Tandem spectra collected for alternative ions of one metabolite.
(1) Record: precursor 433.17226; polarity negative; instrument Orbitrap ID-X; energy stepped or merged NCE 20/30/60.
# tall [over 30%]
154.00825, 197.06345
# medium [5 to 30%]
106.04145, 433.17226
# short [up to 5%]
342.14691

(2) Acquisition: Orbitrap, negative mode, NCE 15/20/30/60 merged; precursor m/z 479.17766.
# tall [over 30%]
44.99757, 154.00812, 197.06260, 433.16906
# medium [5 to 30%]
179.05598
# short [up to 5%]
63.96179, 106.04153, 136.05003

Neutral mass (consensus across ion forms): 434.1795 from 433.17226 as [M-H]-; 434.1795 from 479.17766 as [M+HCOO]-
1. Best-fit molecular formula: C21H27FN4O3S
2. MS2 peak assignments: from the [M+HCOO]- precursor, 106.04153 C5H4N3-, 63.96179 O2S-
3. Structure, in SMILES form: CC(C)S(=O)(=O)c1ccc(CC(=O)NCC2CCN(c3ncc(F)cn3)CC2)cc1
